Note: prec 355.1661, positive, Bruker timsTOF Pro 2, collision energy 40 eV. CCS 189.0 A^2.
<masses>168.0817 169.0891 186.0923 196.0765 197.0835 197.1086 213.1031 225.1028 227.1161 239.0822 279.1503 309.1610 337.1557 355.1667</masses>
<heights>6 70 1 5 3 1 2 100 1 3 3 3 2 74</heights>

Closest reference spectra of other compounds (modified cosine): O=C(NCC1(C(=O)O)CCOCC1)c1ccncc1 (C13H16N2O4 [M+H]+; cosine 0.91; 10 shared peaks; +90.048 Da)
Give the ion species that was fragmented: [M+H]+
Formulas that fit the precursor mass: C13H22N8O2S (+0.5 ppm), C20H22N2O4 (+2.4 ppm), C12H23F5N2O4 (+2.9 ppm), C20H22F4O (-5.2 ppm); 63 CHNOPSFCl formulas within 10 ppm
Assigned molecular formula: C20H22N2O4
Fragment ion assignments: 225.1028 C14H13N2O+, 169.0891 C12H11N+, 168.0817 C12H10N+
Please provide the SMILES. O=C(NCC1(C(=O)O)CCOCC1)c1cc(C2CC2)nc2ccccc12
